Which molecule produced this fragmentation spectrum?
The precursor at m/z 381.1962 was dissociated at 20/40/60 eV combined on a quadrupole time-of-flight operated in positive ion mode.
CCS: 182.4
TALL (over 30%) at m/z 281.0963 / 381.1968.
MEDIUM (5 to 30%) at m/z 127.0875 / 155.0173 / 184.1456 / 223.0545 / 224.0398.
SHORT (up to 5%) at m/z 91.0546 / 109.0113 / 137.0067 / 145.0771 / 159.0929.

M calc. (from [M+H]+): 381.1962 - 1.0073 = 380.1889 Da
Accurate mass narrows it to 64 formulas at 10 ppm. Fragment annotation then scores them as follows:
C11H28N10OS2 +0.1 ppm, 92%
C18H28N4O3S +1.9 ppm, 100%
C13H29ClN8OS +4.1 ppm, 92%
C19H21FN8 +4.2 ppm, 90%
C14H28N4O8 -4.7 ppm, 90%
Preferred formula C18H28N4O3S -- +1.9 ppm, RDBE 7, strongest fragment support.
Explained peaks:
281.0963 C13H17N2O3S+, loss of C5H12N2
224.0398 C10H10NO3S+, loss of C8H19N3
184.1456 C9H18N3O+, loss of C9H11NO2S
159.0929 C10H11N2+, loss of C8H18N2O3S
155.0173 C7H7O2S+, loss of C11H22N4O
137.0067 C7H5OS+, loss of C11H24N4O2
127.0875 C6H11N2O+, loss of C12H18N2O2S
Likely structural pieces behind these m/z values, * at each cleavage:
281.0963 *CC(C)NC(=O)N1CCS(=O)(=O)c2ccccc2C1
224.0398 *C(=O)N1CCS(=O)(=O)c2ccccc2C1
184.1456 *C(=O)NC(C)CN1CCN(C)CC1
Conclusion: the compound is CC(CN1CCN(C)CC1)NC(=O)N1CCS(=O)(=O)c2ccccc2C1, formula C18H28N4O3S.
